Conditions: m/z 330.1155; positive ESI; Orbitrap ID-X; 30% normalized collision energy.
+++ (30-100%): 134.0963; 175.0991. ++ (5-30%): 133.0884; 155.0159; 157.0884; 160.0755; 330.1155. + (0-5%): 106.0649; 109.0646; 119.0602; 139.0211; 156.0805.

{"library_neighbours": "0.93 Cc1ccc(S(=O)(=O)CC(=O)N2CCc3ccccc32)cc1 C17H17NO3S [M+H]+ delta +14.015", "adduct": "[M+H]+", "candidate_formulas": "C18H19NO3S (-1.0 ppm), C19H12FN5 (+1.7 ppm), C11H16FN7O2S (+3.7 ppm); 28 CHNOPSFCl formulas within 5 ppm", "formula": "C18H19NO3S", "smiles": "Cc1ccc(S(=O)(=O)CC(=O)N2c3ccccc3CC2C)cc1"}
